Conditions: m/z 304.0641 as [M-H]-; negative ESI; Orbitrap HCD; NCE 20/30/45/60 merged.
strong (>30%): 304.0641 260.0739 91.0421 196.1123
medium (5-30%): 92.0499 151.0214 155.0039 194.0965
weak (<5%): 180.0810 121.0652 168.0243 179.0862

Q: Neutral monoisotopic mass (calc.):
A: 305.0722
Q: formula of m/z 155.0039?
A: C6H5NO2S-
Q: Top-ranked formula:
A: C15H15NO4S
Q: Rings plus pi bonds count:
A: 9
Q: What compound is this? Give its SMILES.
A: S(=O)(=O)(Nc1ccccc1C(=O)O)c1cc(C)ccc1C
